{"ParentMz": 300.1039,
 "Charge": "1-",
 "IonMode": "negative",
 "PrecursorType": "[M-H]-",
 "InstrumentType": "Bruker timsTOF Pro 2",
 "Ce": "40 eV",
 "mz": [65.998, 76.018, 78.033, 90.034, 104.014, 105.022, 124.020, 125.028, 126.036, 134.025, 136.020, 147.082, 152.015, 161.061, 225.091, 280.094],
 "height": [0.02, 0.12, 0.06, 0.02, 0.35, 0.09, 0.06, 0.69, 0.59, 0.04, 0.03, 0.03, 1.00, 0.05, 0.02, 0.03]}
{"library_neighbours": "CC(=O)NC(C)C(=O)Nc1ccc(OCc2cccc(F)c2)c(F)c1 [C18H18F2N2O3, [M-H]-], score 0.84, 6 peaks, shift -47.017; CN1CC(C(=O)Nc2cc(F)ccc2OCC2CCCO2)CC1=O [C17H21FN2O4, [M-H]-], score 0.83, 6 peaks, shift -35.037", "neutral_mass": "301.1114", "candidate_formulas": "C17H16FNO3 (-0.8 ppm), C11H24ClNO4S (-0.9 ppm), C11H21ClFNO5 (+6.5 ppm), C8H21FN5O2PS (-8.6 ppm), C9H21ClFN5OS (-9.2 ppm); 40 CHNOPSFCl formulas within 10 ppm", "formula": "C17H16FNO3", "smiles": "Cc1cc2c(cc1C)C(C(=O)Nc1ccc(O)cc1F)CO2"}
